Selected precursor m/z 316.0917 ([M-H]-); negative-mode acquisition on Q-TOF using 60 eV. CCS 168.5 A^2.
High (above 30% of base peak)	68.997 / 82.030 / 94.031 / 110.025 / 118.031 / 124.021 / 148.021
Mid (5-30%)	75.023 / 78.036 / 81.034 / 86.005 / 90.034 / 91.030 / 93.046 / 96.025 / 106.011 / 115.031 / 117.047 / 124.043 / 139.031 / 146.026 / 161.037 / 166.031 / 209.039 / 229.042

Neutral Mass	317.0987
Precursor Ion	C13H13F3N3O3-
Fragments	124.021 C6H3FNO-, 110.025 C5H4NO2-, 93.046 C5H5N2-, 91.030 C5H3N2-, 90.034 C6H4N-, 82.030 C4H4NO-, 81.034 C5H5O-, 68.997 CF3-
Formula	C13H14F3N3O3
Rdbe	7
Groups	amide, lactam, trifluoromethyl
Smiles	O=C(NC1CCN(CC(F)(F)F)C1=O)c1conc1C1CC1
Name	3-cyclopropyl-N-[2-oxo-1-(2,2,2-trifluoroethyl)pyrrolidin-3-yl]-1,2-oxazole-4-carboxamide
